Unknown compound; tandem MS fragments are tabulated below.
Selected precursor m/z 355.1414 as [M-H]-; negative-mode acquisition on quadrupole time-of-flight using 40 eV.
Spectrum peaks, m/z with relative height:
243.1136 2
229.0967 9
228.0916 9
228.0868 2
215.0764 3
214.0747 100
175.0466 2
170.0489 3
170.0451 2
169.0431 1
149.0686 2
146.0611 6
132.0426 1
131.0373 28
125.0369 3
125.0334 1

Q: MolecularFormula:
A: C18H20N4O4
Q: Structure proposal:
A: COc1ccc2[nH]c(C(=O)N3CC(C)OC(c4nc(C)no4)C3)cc2c1
